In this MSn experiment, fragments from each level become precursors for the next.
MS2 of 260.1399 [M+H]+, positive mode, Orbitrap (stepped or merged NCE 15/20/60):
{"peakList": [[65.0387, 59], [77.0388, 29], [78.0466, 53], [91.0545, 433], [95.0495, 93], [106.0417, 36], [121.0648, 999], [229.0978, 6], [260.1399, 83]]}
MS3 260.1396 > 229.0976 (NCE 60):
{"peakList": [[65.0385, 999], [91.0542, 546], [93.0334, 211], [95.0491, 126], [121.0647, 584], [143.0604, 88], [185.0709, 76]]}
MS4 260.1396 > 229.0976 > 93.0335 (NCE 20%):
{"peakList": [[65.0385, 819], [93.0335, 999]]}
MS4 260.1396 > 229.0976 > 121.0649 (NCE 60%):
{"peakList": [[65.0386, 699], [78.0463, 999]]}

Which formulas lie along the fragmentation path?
C14H18N3O2+ -(CH5N)-> C13H13N2O2+ -(C7H8N2O)-> C6H5O+
C14H18N3O2+ -(CH5N)-> C13H13N2O2+ -(C5H4N2O)-> C8H9O+
- What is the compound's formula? C14H17N3O2
- Candidate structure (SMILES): COc1cccc(CN(C)C(=O)c2[nH]ncc2C)c1
